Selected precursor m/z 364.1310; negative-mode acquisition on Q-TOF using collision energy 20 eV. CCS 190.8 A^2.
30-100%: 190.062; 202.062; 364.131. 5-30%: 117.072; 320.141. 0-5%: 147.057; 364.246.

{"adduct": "[M-H]-", "formula": "C20H19N3O4", "groups": "carboxylic acid, amide, benzene ring, pyrrolidine, imidazole", "smiles": "C(=O)(O)C1CN(C(=O)c2ccc3[nH]c(=O)n(C)c3c2)CC1c1ccccc1"}
